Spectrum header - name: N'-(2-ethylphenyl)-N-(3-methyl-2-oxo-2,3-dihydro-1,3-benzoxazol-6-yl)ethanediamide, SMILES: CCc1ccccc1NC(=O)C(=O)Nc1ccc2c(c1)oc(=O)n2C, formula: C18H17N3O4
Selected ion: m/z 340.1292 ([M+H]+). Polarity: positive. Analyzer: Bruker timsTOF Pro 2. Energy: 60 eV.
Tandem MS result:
90.0343  3 C6H4N+
92.0374  3
93.0335  2
93.0453  2
94.0661  3 C6H8N+
104.0372  6 C6H4N2+
106.0297  5 C6H4NO+
118.0292  2 C7H4NO+
119.0373  4 C7H5NO+
120.0325  25 C6H4N2O+
121.0403  68 C6H5N2O+
132.0323  4 C7H4N2O+
135.0560  40 C7H7N2O+
136.0403  6 C7H6NO2+
148.0271  5 C7H4N2O2+
149.0351  26 C7H5N2O2+
163.0507  23 C8H7N2O2+
176.0222  68
191.0457  100 C9H7N2O3+
